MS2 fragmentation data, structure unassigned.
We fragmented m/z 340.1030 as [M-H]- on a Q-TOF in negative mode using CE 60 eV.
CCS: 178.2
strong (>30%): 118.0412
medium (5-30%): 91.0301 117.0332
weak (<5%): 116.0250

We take [M-H]-, so the intact neutral weighs 340.1030 + 1.0073 = 341.1103 Da.
Accurate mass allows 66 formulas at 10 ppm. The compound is C14H14F3N5O2 (+0.9 ppm, 9 rings plus double bonds).
Identify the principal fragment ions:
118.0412 C6H4N3-, loss of C8H9F3N2O2
116.0250 C6H2N3-, loss of C8H11F3N2O2
91.0301 C5H3N2-, loss of C9H10F3N3O2
Matched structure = N-[2-oxo-1-(2,2,2-trifluoroethyl)piperidin-3-yl]-3H-imidazo[4,5-b]pyridine-5-carboxamide, C14H14F3N5O2, O=C(NC1CCCN(CC(F)(F)F)C1=O)c1ccc2nc[nH]c2n1
